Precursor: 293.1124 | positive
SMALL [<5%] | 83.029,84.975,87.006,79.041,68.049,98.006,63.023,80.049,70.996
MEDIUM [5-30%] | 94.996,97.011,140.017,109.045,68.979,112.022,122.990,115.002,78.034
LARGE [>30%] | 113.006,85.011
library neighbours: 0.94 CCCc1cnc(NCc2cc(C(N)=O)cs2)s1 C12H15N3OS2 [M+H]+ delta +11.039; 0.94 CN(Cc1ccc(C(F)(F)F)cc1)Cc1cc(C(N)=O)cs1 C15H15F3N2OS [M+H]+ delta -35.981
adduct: [M+H]+
candidate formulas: C15H17FN2OS (+1.9 ppm), C13H19F2O3P (+3.9 ppm), C10H12N8O3 (+6.5 ppm); 39 CHNOPSFCl formulas within 10 ppm
formula: C15H17FN2OS
fragments: 140.017 C6H6NOS+; 113.006 C5H5OS+; 97.011 C5H5S+; 94.996 C5H3S+; 85.011 C4H5S+
diagnostic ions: 109.045 = fluorobenzyl
groups: amide; tertiary amine; benzene ring; thiophene; aryl fluoride
smiles: CCN(Cc1cccc(F)c1)Cc1cc(C(N)=O)cs1
instrument: Bruker timsTOF Pro 2
collision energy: 60 eV
ccs: 168.5
